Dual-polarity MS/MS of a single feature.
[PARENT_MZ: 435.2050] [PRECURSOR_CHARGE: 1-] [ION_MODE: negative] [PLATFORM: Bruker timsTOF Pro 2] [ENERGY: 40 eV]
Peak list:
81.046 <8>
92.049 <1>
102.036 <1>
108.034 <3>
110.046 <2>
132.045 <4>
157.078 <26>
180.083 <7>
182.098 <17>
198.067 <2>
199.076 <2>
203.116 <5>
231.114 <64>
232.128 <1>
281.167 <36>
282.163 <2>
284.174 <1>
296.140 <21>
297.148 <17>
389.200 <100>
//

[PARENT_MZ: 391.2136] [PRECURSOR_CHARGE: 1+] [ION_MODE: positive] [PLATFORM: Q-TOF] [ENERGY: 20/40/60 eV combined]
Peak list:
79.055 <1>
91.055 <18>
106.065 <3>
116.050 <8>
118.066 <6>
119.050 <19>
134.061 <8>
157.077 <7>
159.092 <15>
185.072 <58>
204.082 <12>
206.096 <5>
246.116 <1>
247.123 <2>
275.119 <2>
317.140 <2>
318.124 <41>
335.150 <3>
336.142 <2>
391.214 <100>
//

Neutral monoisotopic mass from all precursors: 390.2068 from 435.2050 as [M+HCOO]-; 390.2063 from 391.2136 as [M+H]+.
1. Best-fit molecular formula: C23H26N4O2
2. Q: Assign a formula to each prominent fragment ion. from the [M+HCOO]- precursor, 389.200 C23H25N4O2-, 296.140 C17H18N3O2-, 231.114 C13H15N2O2-, 157.078 C10H9N2-, 81.046 C4H5N2-
3. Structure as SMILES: CCC(C)NC(=O)c1cccc(CNC(=O)c2cnc(C)n2-c2ccccc2)c1
